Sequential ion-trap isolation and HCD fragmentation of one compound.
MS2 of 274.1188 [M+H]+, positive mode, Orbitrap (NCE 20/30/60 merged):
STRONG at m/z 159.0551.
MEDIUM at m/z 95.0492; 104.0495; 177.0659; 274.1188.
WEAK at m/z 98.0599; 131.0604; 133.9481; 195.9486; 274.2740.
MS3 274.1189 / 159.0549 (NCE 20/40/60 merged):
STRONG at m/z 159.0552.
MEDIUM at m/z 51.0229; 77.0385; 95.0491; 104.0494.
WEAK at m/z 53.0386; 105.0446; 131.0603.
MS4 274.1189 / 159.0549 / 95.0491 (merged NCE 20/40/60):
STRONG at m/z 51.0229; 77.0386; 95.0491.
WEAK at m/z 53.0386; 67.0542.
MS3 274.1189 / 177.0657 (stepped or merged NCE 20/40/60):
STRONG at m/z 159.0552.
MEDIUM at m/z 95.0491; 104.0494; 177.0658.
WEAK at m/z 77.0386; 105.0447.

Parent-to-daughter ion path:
C14H16N3O3+, minus C5H9NO2 gives C9H7N2O+
1. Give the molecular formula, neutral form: C14H15N3O3
2. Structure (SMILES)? Cn1nc(C(=O)N2CCC(C(=O)O)C2)c2ccccc21
